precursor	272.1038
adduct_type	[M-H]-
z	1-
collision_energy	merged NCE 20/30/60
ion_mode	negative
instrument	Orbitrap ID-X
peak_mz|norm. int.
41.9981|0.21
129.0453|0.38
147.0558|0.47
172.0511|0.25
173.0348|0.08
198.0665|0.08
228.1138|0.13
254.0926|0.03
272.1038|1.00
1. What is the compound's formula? C14H15N3O3
2. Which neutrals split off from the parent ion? CO2 (carbon dioxide) to 228.1138
3. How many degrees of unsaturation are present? 9
4. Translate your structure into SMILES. O=C(O)CCCCNC(=O)c1ccc2nccnc2c1
